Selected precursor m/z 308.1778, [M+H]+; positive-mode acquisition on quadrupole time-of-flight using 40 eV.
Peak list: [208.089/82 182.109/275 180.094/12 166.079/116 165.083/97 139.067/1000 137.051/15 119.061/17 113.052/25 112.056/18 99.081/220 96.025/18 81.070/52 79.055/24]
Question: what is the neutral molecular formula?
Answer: C16H22FN3O2
Question: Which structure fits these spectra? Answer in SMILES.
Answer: CC1OCCCC1C(=O)N1CCN(c2ncccc2F)CC1
